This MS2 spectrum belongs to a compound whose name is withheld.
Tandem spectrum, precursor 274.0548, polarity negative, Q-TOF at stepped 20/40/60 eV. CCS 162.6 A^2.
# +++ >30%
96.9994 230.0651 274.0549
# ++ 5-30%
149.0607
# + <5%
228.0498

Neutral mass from [M-H]-: 274.0548 + 1.0073 = 275.0621 Da.
Within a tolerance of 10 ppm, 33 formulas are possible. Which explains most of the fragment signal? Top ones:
C14H13NO3S +1.7 ppm, 100%
C11H14FNO4S -2.5 ppm, 100%
C8H14N5O2PS +5.4 ppm, 100%
Rather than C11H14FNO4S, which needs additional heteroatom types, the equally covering C14H13NO3S is selected (+1.7 ppm, RDBE 9).
How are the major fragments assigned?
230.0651 C13H12NOS-, loss of carbon dioxide (CO2)
228.0498 C13H10NOS-, loss of formic acid (or H2O + CO) (CH2O2)
96.9994 C4H3NS-, loss of C10H9O3
Compound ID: 2-(4-ethylbenzamido)thiophene-3-carboxylic acid; molecular formula C14H13NO3S; SMILES CCc1ccc(C(=O)Nc2sccc2C(=O)O)cc1
